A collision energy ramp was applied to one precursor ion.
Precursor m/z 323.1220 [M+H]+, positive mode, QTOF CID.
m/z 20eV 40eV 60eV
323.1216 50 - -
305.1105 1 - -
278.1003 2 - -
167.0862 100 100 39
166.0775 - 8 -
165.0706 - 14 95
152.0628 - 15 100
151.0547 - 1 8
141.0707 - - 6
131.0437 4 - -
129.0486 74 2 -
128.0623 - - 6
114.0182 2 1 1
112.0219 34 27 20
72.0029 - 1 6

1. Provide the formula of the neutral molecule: C19H18N2OS
2. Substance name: N-[(4-methyl-1,3-thiazol-2-yl)methyl]-2,2-diphenylacetamide
3. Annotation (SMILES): Cc1csc(CNC(=O)C(c2ccccc2)c2ccccc2)n1
